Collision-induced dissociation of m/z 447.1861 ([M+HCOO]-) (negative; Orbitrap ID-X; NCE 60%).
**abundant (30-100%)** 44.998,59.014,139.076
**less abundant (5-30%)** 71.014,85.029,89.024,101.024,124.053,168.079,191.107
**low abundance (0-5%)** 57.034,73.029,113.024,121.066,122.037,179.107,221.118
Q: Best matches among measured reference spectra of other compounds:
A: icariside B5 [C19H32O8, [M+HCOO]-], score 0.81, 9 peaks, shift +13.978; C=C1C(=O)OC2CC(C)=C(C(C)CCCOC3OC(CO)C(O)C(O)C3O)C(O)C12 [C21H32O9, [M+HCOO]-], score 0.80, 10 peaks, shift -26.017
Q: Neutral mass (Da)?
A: 402.1890
Q: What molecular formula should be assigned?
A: C19H30O9
Q: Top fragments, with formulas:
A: 191.107 C12H15O2-, 168.079 C9H12O3-, 139.076 C8H11O2-, 89.024 C3H5O3-, 85.029 C4H5O2-, 71.014 C3H3O2-, 59.014 C2H3O2-, 44.998 CHO2-
Q: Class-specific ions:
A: 113.024 = hexuronic-acid or hexose ring fragment, 59.014 = acetate or sugar cross-ring ion
Q: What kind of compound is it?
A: Fatty Acyls / Fatty acyl glycosides
Q: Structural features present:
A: ketone; alcohol; glycoside
Q: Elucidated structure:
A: CC(C=CC1(O)C2(C)COC1(C)CC(=O)C2)OC1OC(CO)C(O)C(O)C1O
Q: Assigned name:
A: Spionoside B
